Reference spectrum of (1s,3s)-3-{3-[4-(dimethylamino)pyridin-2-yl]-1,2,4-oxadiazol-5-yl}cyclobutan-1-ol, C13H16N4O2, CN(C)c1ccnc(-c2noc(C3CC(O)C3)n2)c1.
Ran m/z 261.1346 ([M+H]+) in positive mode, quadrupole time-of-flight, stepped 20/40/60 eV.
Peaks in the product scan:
79.0421 2 C5H5N+
106.0528 3 C6H6N2+
121.0765 12 C7H9N2+
146.0720 3 C8H8N3+
147.0777 2
148.0511 2 C7H6N3O+
148.0870 4
163.0982 34 C8H11N4+
164.0839 23
217.1087 48 C11H13N4O+
261.1353 100 C13H17N4O2+
